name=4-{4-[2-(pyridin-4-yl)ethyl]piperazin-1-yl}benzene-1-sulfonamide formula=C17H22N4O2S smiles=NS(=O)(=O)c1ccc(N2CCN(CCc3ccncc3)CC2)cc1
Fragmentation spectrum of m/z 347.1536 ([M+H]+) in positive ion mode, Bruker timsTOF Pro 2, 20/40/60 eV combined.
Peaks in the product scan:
strong (>30%): 254.097 347.154
medium (5-30%): 70.066 106.066 118.066 174.116 183.023 199.054 211.054 239.073 256.094 330.127
weak (<5%): 119.073 130.066 156.012 184.022
Ion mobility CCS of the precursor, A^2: 170.0
